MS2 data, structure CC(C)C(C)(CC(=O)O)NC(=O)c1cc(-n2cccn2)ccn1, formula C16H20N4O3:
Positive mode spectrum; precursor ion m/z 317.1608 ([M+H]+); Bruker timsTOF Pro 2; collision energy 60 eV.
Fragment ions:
strong (>30%): 144.0561 [C8H6N3+]
medium (5-30%): 69.0454 [C3H5N2+] 76.0190 [C5H2N+] 117.0451
weak (<5%): 75.0114 [C5HN+] 90.0344 [C6H4N+] 162.0668
Collision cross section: 175.5
